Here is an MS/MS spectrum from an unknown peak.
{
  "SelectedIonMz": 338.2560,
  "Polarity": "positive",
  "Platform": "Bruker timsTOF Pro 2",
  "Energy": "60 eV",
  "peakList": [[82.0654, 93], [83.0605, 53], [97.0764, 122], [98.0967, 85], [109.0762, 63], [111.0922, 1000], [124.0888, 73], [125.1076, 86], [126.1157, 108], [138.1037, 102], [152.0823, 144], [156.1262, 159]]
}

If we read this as [M+H]+, the neutral should be 338.2560 - 1.0073 = 337.2487 Da.
Formula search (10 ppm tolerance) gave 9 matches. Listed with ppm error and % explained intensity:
C14H32FN5O3 -0.6 ppm, 25%
C15H36N3O3P -2.1 ppm, 20%
C17H31N5O2 +2.8 ppm, 100%
C12H29F2N9 -7.9 ppm, 74%
C22H31N3 -9.1 ppm, 82%
The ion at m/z 152.0823 discriminates the candidates: C17H31N5O2 gives C7H10N3O+, while C22H31N3 offers no subformula.
Best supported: C17H31N5O2, mass error +2.8 ppm, RDBE 5.
The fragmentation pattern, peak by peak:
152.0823 C7H10N3O+, loss of C10H22N2O
138.1037 C7H12N3+, loss of C10H20N2O2
126.1157 C7H14N2+, loss of C10H18N3O2
125.1076 C7H13N2+, loss of C10H19N3O2
124.0888 C6H10N3+, loss of C11H22N2O2
111.0922 C6H11N2+, loss of C11H21N3O2
98.0967 C6H12N+, loss of C11H20N4O2
97.0764 C5H9N2+, loss of C12H23N3O2
82.0654 C5H8N+, loss of C12H24N4O2
Which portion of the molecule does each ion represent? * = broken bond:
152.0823 *C(=O)Nc1c(C)nn(C)c1C
124.0888 *Nc1c(C)nn(C)c1C
111.0922 *c1c(C)nn(C)c1C
Result: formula C17H31N5O2, SMILES CCC1CN(CC(=O)Nc2c(C)nn(C)c2C)CCN1CCOC
